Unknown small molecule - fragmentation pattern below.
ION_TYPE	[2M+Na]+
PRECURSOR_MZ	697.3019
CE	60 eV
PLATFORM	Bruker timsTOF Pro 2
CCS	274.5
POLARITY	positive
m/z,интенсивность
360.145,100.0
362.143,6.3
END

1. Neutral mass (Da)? 337.1557
2. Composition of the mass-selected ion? C34H48Cl2N6NaO4+
3. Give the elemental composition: C17H24ClN3O2
4. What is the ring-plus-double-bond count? 7
5. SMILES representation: CCC1OCCCC1C(=O)N1CCN(c2ncccc2Cl)CC1
